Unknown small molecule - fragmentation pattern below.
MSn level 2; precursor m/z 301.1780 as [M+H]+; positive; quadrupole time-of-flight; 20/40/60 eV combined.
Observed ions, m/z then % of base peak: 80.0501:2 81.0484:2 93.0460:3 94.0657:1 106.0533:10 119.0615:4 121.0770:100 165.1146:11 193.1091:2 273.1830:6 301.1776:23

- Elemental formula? C15H20N6O
- Structure, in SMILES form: Cn1cc(N2CCN(Cc3nccn3C3CC3)CC2=O)cn1
